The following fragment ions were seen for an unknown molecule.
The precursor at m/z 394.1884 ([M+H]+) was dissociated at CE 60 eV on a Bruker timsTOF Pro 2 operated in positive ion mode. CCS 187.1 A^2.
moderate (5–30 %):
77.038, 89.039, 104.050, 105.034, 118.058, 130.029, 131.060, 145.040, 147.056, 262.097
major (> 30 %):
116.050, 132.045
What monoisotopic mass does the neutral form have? 393.1801. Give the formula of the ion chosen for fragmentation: C21H24N5O3+. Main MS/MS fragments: 262.097 C16H12N3O+; 145.040 C8H5N2O+; 132.045 C8H6NO+; 116.050 C8H6N+; 105.034 C7H5O+; 104.050 C7H6N+; 89.039 C7H5+; 77.038 C6H5+. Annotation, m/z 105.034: C7H5O+. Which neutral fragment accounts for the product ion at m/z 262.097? C5H12N2O2. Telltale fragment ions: 105.034 = benzoyl; 77.038 = phenyl. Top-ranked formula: C21H23N5O3. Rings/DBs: 13. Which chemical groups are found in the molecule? amide, tertiary amine, aniline nitrogen, benzene ring, morpholine. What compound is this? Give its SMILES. NC(=O)c1ccccc1NCc1nc(-c2cccc(CN3CCOCC3)c2)no1. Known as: 2-{[(3-{3-[(morpholin-4-yl)methyl]phenyl}-1,2,4-oxadiazol-5-yl)methyl]amino}benzamide.
